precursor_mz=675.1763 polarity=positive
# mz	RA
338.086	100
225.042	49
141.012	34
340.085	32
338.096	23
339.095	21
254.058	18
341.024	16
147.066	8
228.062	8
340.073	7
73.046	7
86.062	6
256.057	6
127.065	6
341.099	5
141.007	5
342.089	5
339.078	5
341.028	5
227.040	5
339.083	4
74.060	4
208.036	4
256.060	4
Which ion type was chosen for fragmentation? [2M+H]+. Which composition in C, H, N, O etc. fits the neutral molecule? C15H16ClN3O4. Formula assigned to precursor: C30H33Cl2N6O8+. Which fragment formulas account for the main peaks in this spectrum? 254.058 C12H13ClNO3+; 141.012 C7H6ClO+; 86.062 C4H8NO+. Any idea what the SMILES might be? Cc1nnc(C2COCCN2C(=O)COc2cccc(Cl)c2)o1. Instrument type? Bruker timsTOF Pro 2. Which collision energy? stepped 20/40/60 eV. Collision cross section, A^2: 241.2.
